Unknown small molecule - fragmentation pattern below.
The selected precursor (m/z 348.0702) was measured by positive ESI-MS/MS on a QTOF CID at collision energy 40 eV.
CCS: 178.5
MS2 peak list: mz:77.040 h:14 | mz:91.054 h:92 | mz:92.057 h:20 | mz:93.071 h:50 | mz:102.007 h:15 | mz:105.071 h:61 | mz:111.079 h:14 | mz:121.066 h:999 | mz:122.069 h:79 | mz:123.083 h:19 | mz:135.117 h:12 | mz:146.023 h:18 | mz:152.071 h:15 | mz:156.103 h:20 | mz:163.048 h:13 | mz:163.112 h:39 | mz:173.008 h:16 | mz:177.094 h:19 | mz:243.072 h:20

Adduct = [M+Na]+
Formula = C15H19NO3S2
Smiles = Cc1ccc(CNS(=O)(=O)c2ccsc2)c(OC(C)C)c1
Name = N-{[4-methyl-2-(propan-2-yloxy)phenyl]methyl}thiophene-3-sulfonamide
